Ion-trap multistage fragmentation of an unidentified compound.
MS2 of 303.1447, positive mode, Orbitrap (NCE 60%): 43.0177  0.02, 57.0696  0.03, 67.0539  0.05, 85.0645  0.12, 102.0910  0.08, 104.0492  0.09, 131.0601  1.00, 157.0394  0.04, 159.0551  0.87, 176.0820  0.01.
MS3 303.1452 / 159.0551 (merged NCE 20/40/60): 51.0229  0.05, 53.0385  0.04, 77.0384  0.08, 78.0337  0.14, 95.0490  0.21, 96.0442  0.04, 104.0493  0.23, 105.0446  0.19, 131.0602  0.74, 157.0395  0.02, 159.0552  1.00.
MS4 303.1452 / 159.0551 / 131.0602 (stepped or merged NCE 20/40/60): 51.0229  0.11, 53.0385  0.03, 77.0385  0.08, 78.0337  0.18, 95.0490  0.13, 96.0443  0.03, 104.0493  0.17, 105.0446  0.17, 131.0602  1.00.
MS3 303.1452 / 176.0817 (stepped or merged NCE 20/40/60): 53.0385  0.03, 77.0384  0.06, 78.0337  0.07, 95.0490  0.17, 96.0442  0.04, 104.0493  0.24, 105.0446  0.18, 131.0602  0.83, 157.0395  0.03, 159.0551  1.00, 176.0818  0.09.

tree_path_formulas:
C15H19N4O3+, minus C6H12N2O2 gives C9H7N2O+, minus CO gives C8H7N2+
C15H19N4O3+, minus C6H9NO2 gives C9H10N3O+
1. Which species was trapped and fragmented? [M+H]+
2. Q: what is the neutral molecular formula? C15H18N4O3
3. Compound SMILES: C1(CNC(=O)NCc2nccnc2-c2ccoc2)CCCO1
